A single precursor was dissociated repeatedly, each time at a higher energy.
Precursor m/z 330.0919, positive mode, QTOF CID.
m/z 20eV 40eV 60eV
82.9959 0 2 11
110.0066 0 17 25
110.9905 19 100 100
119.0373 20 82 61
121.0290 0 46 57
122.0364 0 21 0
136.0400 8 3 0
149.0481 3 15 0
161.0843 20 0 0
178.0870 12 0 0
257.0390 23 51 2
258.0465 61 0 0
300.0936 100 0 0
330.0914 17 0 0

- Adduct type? [M+H]+
- Fragment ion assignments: 110.9905 C5H3OS+, 110.0066 C5H4NS+, 82.9959 C4H3S+
- Write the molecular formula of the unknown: C16H15N3O3S
- In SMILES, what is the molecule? CC(C)Oc1ccc(-c2nonc2NC(=O)c2cccs2)cc1
- Which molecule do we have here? N-{4-[4-(propan-2-yloxy)phenyl]-1,2,5-oxadiazol-3-yl}thiophene-2-carboxamide
